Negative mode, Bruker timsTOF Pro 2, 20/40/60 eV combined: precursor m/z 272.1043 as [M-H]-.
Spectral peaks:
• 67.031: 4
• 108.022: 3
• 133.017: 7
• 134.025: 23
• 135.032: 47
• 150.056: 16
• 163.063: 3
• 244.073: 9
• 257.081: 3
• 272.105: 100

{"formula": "C14H15N3O3", "smiles": "COc1ccc2c(c1)C(NC(=O)c1cn[nH]c1)CCO2"}
